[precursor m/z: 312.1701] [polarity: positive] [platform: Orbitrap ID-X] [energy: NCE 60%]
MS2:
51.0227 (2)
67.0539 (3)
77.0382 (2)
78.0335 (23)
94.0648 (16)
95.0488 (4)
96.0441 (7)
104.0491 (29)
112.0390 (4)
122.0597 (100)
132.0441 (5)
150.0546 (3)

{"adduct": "[M+H]+", "formula": "C18H21N3O2", "fragments": "122.0597 C7H8NO+; 104.0491 C7H6N+; 96.0441 C5H6NO+; 94.0648 C6H8N+; 78.0335 C5H4N+", "smiles": "CCOc1cccnc1C(=O)N1CCC(Cc2ccncc2)C1"}
